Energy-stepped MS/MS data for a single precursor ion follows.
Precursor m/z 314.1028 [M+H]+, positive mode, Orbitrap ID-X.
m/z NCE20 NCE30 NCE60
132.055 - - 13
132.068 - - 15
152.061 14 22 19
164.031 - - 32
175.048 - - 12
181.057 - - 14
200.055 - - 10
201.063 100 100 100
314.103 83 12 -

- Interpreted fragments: 201.063 C9H8F3N2+; 181.057 C9H7F2N2+; 175.048 C7H6F3N2+; 152.061 C7H7FN3+; 132.055 C7H6N3+
- Neutral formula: C13H11F4N5
- Deduced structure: Fc1cncnc1NC1CN(c2cc(C(F)(F)F)ccn2)C1
